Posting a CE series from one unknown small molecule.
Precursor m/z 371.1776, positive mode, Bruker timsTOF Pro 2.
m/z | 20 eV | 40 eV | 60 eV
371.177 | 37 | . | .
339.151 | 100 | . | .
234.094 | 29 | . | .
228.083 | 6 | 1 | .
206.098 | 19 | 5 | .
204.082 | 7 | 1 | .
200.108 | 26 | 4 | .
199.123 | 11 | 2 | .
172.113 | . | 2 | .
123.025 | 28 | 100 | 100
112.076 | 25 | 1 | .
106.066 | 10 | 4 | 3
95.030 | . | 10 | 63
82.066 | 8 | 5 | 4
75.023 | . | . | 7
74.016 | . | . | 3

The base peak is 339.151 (C20H20FN2O2+) when the collision energy is low and 123.025 (C7H4FO+) when it is high.
Q: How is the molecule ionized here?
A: [M+H]+
Q: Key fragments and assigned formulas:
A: 339.151 C20H20FN2O2+, 234.094 C13H13FNO2+, 206.098 C12H13FNO+, 200.108 C13H14NO+, 199.123 C13H15N2+, 123.025 C7H4FO+, 112.076 C6H10NO+, 95.030 C6H4F+
Q: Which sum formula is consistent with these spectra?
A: C21H23FN2O3
Q: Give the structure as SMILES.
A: COCc1cccc(NC(=O)C2CCN(C(=O)c3ccc(F)cc3)CC2)c1
